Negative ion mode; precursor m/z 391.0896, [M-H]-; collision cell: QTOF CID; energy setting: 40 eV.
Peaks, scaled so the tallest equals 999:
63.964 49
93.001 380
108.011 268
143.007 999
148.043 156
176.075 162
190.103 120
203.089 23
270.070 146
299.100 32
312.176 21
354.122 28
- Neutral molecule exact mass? 392.0973
- Proposed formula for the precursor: C16H21ClFN2O4S-
- Annotate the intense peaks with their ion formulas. 190.103 C12H13FN-, 176.075 C7H14NO2S-, 148.043 C5H10NO2S-, 143.007 C7H5ClF-, 93.001 C2H5O2S-, 63.964 O2S-
- formula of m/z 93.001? C2H5O2S-
- Identify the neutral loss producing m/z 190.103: C4H8ClNO4S
- Formula: C16H22ClFN2O4S
- How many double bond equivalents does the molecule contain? 6
- Does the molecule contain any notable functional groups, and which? carboxylic acid; tertiary amine; sulfonamide; benzene ring; piperidine; aryl fluoride; aryl chloride
- Candidate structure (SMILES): c1(CN(CC(=O)O)C2CCN(S(=O)(=O)CC)CC2)ccc(F)cc1Cl
